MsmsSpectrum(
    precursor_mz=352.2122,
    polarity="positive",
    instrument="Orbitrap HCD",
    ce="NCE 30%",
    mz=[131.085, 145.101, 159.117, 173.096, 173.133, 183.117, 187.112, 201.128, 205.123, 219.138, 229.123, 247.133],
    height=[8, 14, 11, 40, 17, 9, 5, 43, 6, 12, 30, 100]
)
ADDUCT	[M+NH4]+
CANDIDATE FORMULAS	C19H26O5 (+1.0 ppm), C20H30S2 (-1.6 ppm), C17H28F2O2S (+1.7 ppm), C16H27FO6 (-2.4 ppm); 17 CHNOPSFCl formulas within 5 ppm
FORMULA	C19H26O5
